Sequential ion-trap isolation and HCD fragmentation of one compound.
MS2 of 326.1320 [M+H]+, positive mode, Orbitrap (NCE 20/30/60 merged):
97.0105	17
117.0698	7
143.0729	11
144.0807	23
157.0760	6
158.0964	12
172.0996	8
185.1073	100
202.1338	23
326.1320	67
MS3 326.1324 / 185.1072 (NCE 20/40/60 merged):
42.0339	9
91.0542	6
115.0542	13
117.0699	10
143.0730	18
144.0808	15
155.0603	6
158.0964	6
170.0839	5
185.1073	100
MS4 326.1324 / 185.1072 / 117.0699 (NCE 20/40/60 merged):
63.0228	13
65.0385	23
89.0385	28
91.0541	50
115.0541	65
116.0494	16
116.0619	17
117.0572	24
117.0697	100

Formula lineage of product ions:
C18H20N3OS+, minus C6H7NOS gives C12H13N2+
FORMULA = C18H19N3OS
SMILES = Cn1cc(-c2ccc(CCNC(=O)Cc3ccsc3)cc2)cn1
